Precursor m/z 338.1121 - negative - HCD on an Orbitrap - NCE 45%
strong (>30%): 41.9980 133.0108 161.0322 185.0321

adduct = [M-H]-
neutral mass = 339.1195
formula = C16H16F3N3O2
precursor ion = C16H15F3N3O2-
fragments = 41.9980 CNO-
smiles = Cc1cc(C(=O)NC2CN(c3cc(C(F)(F)F)ccn3)C2)c(C)o1
